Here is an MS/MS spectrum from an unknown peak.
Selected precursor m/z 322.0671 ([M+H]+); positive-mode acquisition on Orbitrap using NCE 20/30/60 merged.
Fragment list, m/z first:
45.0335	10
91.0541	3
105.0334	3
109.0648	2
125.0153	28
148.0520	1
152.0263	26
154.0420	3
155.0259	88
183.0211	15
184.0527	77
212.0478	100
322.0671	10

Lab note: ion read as [M+H]+, so M = 322.0671 - 1.0073 = 321.0598 Da.
formula_candidates=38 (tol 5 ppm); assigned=C16H16ClNO2S; error=+2.5 ppm; rdbe=9
Key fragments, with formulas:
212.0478 C10H11ClNO2+, loss of C6H6S
184.0527 C9H11ClNO+, loss of C7H6OS
155.0259 C8H8ClO+, loss of C8H9NOS
152.0263 C8H7ClN+, loss of C8H10O2S
125.0153 C7H6Cl+, loss of C9H11NO2S; chlorobenzyl
Each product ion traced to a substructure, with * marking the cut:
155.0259 *C(=O)C(*)c1ccccc1Cl
125.0153 *C(*)c1ccccc1Cl
The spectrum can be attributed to clopidogrel, C16H16ClNO2S, COC(=O)C(c1ccccc1Cl)N1CCc2sccc2C1.
The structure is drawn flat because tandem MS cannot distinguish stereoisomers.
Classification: Organic acids and derivatives > Carboxylic acids and derivatives > Amino acids, peptides, and analogues
